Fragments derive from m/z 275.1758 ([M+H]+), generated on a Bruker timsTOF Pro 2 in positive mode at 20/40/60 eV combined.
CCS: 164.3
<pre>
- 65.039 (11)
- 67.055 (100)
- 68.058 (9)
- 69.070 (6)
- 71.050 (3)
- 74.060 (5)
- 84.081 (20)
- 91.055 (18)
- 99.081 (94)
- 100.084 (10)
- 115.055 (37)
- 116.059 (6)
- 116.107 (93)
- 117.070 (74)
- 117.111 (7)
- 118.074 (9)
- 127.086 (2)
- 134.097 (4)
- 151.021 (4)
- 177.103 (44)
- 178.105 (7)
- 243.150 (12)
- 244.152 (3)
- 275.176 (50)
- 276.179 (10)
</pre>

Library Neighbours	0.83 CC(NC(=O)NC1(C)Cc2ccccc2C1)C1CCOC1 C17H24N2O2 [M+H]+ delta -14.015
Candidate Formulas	C16H22N2O2 (+1.4 ppm), C11H23ClN6 (+4.6 ppm), C14H27O3P (-4.6 ppm), C15H27ClO2 (-5.2 ppm), C9H19FN8O (+7.1 ppm); 8 CHNOPSFCl formulas within 10 ppm
Formula	C16H22N2O2
Diagnostic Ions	91.055 = benzyl/tropylium
Smiles	COCC(NC(=O)NC1Cc2ccccc2C1)C1CC1
